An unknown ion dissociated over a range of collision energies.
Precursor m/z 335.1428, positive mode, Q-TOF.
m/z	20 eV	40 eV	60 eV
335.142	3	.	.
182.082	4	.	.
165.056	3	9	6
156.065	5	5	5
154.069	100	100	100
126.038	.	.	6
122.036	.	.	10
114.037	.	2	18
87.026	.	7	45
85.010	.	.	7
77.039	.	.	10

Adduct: [M+H]+
Formula: C17H22N2O3S
Smiles: COc1ccc(OC)c(C(=O)NC(C)(C)c2nc(C)c(C)s2)c1
